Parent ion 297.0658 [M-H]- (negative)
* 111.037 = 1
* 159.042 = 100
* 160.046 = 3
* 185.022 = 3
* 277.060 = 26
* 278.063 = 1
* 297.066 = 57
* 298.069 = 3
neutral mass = 298.0729
formula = C14H10F4N2O
precursor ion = C14H9F4N2O-
fragments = 277.060 C14H8F3N2O-; 185.022 C9H4F3O-; 159.042 C8H6F3-
smiles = O=C(Cc1cccc(C(F)(F)F)c1)Nc1ccncc1F
name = N-(3-fluoropyridin-4-yl)-2-[3-(trifluoromethyl)phenyl]acetamide
instrument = Bruker timsTOF Pro 2
collision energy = 20 eV
ccs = 163.1
